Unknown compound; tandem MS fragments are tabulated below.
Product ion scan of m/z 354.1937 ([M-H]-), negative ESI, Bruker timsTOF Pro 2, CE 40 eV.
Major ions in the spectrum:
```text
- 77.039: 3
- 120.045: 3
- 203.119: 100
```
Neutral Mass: 355.2008
Precursor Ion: C19H24N5O2-
Fragments: 203.119 C12H15N2O-, 77.039 C6H5-
Formula: C19H25N5O2
Rdbe: 10
Groups: amide, urea, benzene ring, piperidine, pyrazole
Smiles: c1c(NC(=O)N2CCC(NC(=O)c3ccccc3)CC2)cnn1C(C)C
